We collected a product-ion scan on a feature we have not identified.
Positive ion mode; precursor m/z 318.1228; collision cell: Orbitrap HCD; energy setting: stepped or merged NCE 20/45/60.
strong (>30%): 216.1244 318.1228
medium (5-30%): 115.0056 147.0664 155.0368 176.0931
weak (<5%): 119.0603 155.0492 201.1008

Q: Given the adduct [M+H]+, what is the neutral mass? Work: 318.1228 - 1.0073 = 317.1155 Da.
Only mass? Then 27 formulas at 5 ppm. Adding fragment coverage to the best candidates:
C14H16ClN7 -0.2 ppm, 100%
C9H13F2N9O2 -1.6 ppm, 82%
C12H12FN9O +2.0 ppm, 94%
C10H17FN7O2P -3.2 ppm, 100%
Tie-break: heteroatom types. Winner C14H16ClN7 (-0.2 ppm, RDBE 10); runner-up C10H17FN7O2P needs more element kinds.
What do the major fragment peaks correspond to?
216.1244 C11H14N5+, loss of C3H3ClN2
176.0931 C8H10N5+, loss of C6H7ClN2
155.0368 C7H8ClN2+, loss of C7H9N5
147.0664 C7H7N4+, loss of C7H10ClN3
115.0056 C4H4ClN2+, loss of C10H13N5
Which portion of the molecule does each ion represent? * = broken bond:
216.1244 *CC1CN(c2nc(C)nc3c2cnn3C)C1
155.0368 *CC(C*)Cn1cc(Cl)cn1
147.0664 *c1nc(C)nc2c1cnn2C
115.0056 *Cn1cc(Cl)cn1
Final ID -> Cc1nc(N2CC(Cn3cc(Cl)cn3)C2)c2cnn(C)c2n1 | C14H16ClN7
